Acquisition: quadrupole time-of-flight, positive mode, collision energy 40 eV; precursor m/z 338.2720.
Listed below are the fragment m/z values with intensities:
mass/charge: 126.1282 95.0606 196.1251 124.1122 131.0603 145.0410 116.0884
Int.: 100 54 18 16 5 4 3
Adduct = [M+H]+
Neutral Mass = 337.2642
Formula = C18H32FN5
Fragments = 196.1251 C10H15FN3+; 131.0603 C8H7N2+; 126.1282 C8H16N+; 124.1122 C8H14N+; 116.0884 C6H11FN+; 95.0606 C5H7N2+
Smiles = CC(NCC1CC(F)CN1Cc1nccn1C)C1CCN(C)CC1
